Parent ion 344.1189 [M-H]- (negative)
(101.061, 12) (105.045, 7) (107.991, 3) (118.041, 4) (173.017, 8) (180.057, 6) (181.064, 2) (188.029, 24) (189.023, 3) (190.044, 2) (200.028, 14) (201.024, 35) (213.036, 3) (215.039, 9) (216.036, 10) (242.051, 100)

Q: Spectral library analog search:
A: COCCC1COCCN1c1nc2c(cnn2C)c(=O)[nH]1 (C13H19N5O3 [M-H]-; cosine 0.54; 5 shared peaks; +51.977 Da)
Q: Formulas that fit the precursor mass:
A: C16H19N5O2S (+0.7 ppm), C15H21ClFN3O3 (+1.8 ppm), C16H24FNO2S2 (+8.5 ppm); 65 CHNOPSFCl formulas within 10 ppm
Q: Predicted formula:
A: C16H19N5O2S
Q: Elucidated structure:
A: CCOC(=O)C(C)C(C)Nc1ccc2nnc(-c3ccsc3)n2n1
Q: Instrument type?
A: Bruker timsTOF Pro 2
Q: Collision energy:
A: 40 eV
Q: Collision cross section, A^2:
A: 180.2
